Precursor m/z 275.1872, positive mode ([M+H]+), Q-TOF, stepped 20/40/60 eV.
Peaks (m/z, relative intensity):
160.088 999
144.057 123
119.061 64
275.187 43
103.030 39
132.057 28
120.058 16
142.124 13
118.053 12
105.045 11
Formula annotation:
C15H22N4O
Predicted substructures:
tertiary amine, nitrile, pyridine, morpholine
Give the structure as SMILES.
CN(CCN1CCOC(C)(C)C1)c1ccc(C#N)cn1
